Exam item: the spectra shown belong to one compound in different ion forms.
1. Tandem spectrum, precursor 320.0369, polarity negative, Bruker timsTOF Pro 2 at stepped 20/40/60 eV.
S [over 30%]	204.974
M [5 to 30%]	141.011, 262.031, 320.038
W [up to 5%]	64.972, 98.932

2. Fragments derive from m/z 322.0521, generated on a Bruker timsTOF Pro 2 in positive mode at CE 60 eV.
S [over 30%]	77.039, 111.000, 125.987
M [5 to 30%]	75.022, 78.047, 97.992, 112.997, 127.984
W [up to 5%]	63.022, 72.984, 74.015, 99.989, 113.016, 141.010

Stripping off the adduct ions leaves 321.0442 from 320.0369 as [M-H]-; 321.0448 from 322.0521 as [M+H]+.
1. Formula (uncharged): C12H16ClNO5S
2. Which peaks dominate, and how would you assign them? from the [M-H]- precursor, 262.031 C10H13ClNO3S-; 204.974 C7H6ClO3S-; 141.011 C7H6ClO-
3. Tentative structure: CCCN(CC(=O)O)S(=O)(=O)c1cc(OC)ccc1Cl
